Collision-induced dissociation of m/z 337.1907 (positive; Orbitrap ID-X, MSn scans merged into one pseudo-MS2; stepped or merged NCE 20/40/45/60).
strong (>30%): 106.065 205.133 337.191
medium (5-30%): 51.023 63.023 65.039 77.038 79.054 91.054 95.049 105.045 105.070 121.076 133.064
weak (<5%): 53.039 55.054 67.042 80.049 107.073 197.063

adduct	[M+H]+
candidate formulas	C11H22F2N8O2 (+0.1 ppm), C13H25F5N2O2 (-0.6 ppm), C21H24N2O2 (-1.1 ppm), C16H25ClN6 (+1.5 ppm), C14H24N8S (-3.1 ppm); 16 CHNOPSFCl formulas within 5 ppm
formula	C21H24N2O2
rdbe	11
smiles	Cc1cc(NC(=O)CCc2ccccc2)ccc1N1CCCCC1=O
